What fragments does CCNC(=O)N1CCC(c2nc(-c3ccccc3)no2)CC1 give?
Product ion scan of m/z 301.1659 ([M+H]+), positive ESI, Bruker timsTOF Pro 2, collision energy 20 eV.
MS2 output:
84.082 3
110.061 3
112.077 19
145.040 63
186.067 4
228.114 22
230.130 49
256.109 100
301.167 18
CCS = 168.2
